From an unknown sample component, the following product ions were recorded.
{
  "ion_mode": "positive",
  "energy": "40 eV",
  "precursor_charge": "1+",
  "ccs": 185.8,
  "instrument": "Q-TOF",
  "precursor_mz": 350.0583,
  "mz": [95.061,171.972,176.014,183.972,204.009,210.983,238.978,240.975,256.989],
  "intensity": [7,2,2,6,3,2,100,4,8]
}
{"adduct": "[M+H]+", "formula": "C15H13Cl2N5O", "smiles": "O=C(NCCc1cn[nH]c1)c1cn(-c2ccc(Cl)c(Cl)c2)cn1"}
